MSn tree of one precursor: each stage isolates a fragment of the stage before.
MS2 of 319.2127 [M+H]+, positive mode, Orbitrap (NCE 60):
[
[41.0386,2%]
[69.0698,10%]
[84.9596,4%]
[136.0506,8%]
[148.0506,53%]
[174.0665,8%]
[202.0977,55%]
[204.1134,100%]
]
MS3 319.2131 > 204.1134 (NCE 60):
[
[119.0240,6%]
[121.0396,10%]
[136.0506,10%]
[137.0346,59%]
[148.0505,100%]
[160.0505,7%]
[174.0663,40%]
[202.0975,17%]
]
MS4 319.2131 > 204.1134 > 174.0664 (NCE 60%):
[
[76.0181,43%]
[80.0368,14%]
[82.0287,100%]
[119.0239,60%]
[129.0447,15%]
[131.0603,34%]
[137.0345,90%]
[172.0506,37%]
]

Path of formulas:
C17H27N4O2+ -(C6H13NO)-> C11H14N3O+ -(C2H6)-> C9H8N3O+
Q: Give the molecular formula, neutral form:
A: C17H26N4O2
Q: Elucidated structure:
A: CCC1(O)CCN(C(=O)Nc2ccc(N3CCCCC3)nc2)C1
